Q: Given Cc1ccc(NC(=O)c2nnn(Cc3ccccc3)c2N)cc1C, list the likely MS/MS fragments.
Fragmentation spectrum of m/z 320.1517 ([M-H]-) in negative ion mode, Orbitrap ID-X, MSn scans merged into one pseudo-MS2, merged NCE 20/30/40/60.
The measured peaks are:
large [30-100%]: 173.0828,320.1506. medium [5-30%]: 40.0191,41.0143,65.9982,70.0407,120.0813,131.0612,145.0762,171.0559. small [0-5%]: 188.0818,250.1227.
